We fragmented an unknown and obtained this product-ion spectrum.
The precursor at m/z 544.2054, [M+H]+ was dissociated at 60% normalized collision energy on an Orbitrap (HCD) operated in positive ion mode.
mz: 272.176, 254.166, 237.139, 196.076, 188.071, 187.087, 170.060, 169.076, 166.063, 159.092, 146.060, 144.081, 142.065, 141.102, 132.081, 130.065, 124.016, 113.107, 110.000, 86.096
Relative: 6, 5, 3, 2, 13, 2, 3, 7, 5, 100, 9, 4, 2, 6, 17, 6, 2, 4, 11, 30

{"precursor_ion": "C23H35N3O10P+", "formula": "C23H34N3O10P", "class": "Amino acids, peptides, and analogues", "np_class": "Amino acids and Peptides > Small peptides", "smiles": "C(=O)(NC(Cc1c[nH]c2ccccc12)C(=O)O)C(CC(C)C)NP(=O)(O)OC1OC(C)C(O)C(O)C1O", "name": "phosphoramidon"}
